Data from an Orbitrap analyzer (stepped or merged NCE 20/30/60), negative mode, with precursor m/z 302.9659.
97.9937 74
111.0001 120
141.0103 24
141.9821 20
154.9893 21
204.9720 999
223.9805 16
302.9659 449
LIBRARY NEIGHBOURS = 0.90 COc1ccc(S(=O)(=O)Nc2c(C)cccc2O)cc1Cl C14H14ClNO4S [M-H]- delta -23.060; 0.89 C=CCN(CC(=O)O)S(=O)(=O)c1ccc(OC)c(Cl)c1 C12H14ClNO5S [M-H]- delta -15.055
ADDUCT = [M-H]-
CANDIDATE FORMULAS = C9H4ClF2N4O2P (+1.1 ppm), C10H9ClN2O3S2 (-3.7 ppm), C13H3Cl2FN4 (+4.3 ppm); 37 CHNOPSFCl formulas within 5 ppm
FORMULA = C10H9ClN2O3S2
PRECURSOR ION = C10H8ClN2O3S2-
FRAGMENTS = 111.0001 C6H4Cl-, 97.9937 C3H2N2S-
GROUPS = methoxy; sulfonamide; benzene ring; thiazole; aryl chloride
SMILES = c1cnc(NS(=O)(=O)c2ccc(Cl)c(OC)c2)s1
NAME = 4-chloro-3-methoxy-N-(1,3-thiazol-2-yl)benzenesulfonamide
